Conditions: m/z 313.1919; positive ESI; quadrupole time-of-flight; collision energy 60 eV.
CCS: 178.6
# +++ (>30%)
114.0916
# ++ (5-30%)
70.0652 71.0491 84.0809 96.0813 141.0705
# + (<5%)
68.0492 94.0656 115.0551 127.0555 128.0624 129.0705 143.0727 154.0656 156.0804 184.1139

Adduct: [M+H]+
Neutral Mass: 312.1838
Precursor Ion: C19H25N2O2+
Fragments: 141.0705 C11H9+; 114.0916 C6H12NO+; 96.0813 C6H10N+; 84.0809 C5H10N+; 71.0491 C4H7O+; 70.0652 C4H8N+
Diagnostic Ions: 84.0809 = tetrahydropyridinium (piperidine type)
Formula: C19H24N2O2
Rdbe: 9
Groups: amide, alcohol, tertiary amine, benzene ring, piperidine
Smiles: c1ccc2ccccc2c1N(CC)C(=O)CN1CCC(O)CC1
